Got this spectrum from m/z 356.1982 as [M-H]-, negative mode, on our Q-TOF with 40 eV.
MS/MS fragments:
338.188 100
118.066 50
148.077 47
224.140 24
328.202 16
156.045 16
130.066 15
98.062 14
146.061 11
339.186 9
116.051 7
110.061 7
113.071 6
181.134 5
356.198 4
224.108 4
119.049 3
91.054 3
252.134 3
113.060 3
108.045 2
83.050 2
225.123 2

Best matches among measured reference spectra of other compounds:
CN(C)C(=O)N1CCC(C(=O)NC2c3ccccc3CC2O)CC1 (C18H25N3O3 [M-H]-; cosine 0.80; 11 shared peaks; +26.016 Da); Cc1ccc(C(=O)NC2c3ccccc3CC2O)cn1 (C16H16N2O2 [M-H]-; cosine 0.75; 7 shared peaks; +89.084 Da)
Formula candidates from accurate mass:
C20H27N3O3 (+0.7 ppm), C14H33Cl2N5O (-2.1 ppm), C16H31F3NO2P (+2.9 ppm), C13H24FN9O2 (+5.0 ppm), C13H32N3O6P (+7.3 ppm); 39 CHNOPSFCl formulas within 10 ppm
Determine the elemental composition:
C20H27N3O3
State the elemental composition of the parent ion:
C20H26N3O3-
What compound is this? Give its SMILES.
O=C(NC1c2ccccc2CC1O)C1CCN(C(=O)N2CCCC2)CC1
Name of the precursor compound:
N-(2-hydroxy-2,3-dihydro-1H-inden-1-yl)-1-(pyrrolidine-1-carbonyl)piperidine-4-carboxamide
